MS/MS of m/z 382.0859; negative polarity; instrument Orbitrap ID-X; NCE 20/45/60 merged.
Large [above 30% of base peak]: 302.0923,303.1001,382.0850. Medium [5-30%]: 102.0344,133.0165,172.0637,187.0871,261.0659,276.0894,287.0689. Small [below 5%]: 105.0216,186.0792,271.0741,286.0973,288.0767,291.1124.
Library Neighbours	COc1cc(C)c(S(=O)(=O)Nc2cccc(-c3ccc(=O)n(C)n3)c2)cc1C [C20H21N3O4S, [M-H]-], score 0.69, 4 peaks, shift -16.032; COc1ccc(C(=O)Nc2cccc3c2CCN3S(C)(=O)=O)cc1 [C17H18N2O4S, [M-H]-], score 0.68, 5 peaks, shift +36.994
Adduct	[M-H]-
Neutral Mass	383.0940
Candidate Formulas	C19H17N3O4S (-2.1 ppm), C11H24ClF2N3O3S2 (+4.2 ppm), C15H13N9O2S (+4.9 ppm); 73 CHNOPSFCl formulas within 5 ppm
Formula	C19H17N3O4S
Fragments	187.0871 C11H11N2O-, 102.0344 C7H4N-
Rdbe	13
Smiles	COc1cc(C#N)ccc1S(=O)(=O)Nc1ccc2c(c1)cc(C)c(=O)n2C
Name	NI-57
